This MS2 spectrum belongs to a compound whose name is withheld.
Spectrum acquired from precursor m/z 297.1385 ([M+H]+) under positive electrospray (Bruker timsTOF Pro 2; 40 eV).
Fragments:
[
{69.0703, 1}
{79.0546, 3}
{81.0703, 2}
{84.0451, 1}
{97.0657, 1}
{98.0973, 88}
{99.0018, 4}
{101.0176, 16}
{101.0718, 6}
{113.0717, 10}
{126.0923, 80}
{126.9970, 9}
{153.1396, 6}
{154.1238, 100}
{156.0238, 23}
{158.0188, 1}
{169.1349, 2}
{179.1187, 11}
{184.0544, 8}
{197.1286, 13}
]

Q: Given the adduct [M+H]+, what is the neutral mass? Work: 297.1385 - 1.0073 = 296.1312 Da.
27 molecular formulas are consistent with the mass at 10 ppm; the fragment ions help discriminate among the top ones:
C13H20N4O2S +1.8 ppm, 92%
C10H21FN4O3S -2.1 ppm, 83%
C10H18F2N4O4 +5.4 ppm, 86%
C13H20N4O2S explains the most fragment signal, so it is taken as the formula (+1.8 ppm, 6 rings plus double bonds).
Proposed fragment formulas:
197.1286 C10H17N2O2+, loss of C3H4N2S
179.1187 C10H15N2O+, loss of C3H6N2OS
156.0238 C5H6N3OS+, loss of C8H15NO
154.1238 C9H16NO+, loss of C4H5N3OS
126.9970 C4H3N2OS+, loss of C9H18N2O
126.0923 C7H12NO+, loss of C6H9N3OS
113.0717 C5H9N2O+, loss of C8H12N2OS
101.0176 C3H5N2S+, loss of C10H16N2O2
98.0973 C6H12N+, loss of C7H9N3O2S
Fragment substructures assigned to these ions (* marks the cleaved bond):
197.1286 *C(=O)NCCCN1CCCCCC1=O
156.0238 *CNC(=O)c1nnc(C)s1
154.1238 *CCCN1CCCCCC1=O
126.9970 *C(=O)c1nnc(C)s1
Annotation: C1CCC(=O)N(CCCNC(=O)c2nnc(C)s2)CC1, C13H20N4O2S
